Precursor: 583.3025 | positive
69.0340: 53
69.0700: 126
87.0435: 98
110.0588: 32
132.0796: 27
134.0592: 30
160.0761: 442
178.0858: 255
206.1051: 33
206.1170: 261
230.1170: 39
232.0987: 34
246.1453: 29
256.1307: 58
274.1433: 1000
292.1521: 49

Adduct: [2M+H]+
Formula: C16H21NO4
Groups: carboxylic acid, amide, benzene ring
Smiles: O=C(O)CCCOc1ccc(NC(=O)C2CCCC2)cc1
Name: 4-(4-cyclopentaneamidophenoxy)butanoic acid
Instrument: Bruker timsTOF Pro 2
Collision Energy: 60 eV
Ccs: 242.6
